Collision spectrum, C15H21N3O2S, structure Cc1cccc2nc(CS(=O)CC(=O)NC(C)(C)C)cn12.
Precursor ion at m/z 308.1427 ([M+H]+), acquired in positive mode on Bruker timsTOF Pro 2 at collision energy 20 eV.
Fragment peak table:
strong (>30%): 146.0847 290.1326
medium (5-30%): 145.0770 163.0874 308.1428
Collision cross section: 173.1
